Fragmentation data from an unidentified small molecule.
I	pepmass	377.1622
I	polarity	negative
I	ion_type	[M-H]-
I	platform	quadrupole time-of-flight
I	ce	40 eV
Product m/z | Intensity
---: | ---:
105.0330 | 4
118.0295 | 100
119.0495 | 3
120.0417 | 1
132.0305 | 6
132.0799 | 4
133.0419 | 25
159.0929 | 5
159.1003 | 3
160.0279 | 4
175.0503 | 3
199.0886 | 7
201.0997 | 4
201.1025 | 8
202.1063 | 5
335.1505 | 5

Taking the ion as [M-H]-, the neutral mass is 377.1622 + 1.0073 = 378.1695 Da.
With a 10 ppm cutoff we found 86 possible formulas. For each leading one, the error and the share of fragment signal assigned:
C12H24FN8O3P +0.5 ppm, 100%
C21H22N4O3 +0.8 ppm, 100%
C11H20F2N10O3 +1.8 ppm, 100%
C18H23FN4O4 -2.3 ppm, 100%
Tied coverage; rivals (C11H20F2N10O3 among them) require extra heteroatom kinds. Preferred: C21H22N4O3, +0.8 ppm, RDBE 13.
Fragments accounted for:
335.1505 C19H19N4O2-, loss of ketene (C2H2O)
201.1025 C12H13N2O-, loss of C9H8N2O2
199.0886 C12H11N2O-, loss of C9H10N2O2
160.0279 C8H4N2O2-, loss of C13H17N2O
159.0929 C10H11N2-, loss of C11H10N2O3
133.0419 C7H5N2O-, loss of C14H16N2O2
119.0495 C8H7O-, loss of C13H14N4O2
118.0295 C7H4NO-, loss of C14H17N3O2
105.0330 C7H5O-, loss of C14H16N4O2
So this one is N-(2-{[5-(2-methoxyphenyl)-1,3,4-oxadiazol-2-yl]methyl}-1,2,3,4-tetrahydroisoquinolin-5-yl)acetamide, C21H22N4O3, with SMILES COc1ccccc1-c1nnc(CN2CCc3c(cccc3NC(C)=O)C2)o1.
